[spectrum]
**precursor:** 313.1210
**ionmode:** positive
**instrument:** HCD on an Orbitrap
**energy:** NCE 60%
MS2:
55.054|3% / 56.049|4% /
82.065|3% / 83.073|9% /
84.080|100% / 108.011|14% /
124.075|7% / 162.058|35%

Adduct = [M+H]+
Candidate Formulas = C15H13FN6O (+0.8 ppm), C14H20N2O4S (-2.1 ppm), C18H12N6 (+4.4 ppm); 25 CHNOPSFCl formulas within 5 ppm
Formula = C14H20N2O4S
Fragments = 162.058 C6H12NO2S+; 124.075 C7H10NO+; 108.011 C2H6NO2S+; 84.080 C5H10N+; 83.073 C5H9N+
Smiles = COc1ccccc1NC(=O)C1CCCN(S(C)(=O)=O)C1
Name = N-(2-methoxyphenyl)-1-(methylsulfonyl)piperidine-3-carboxamide
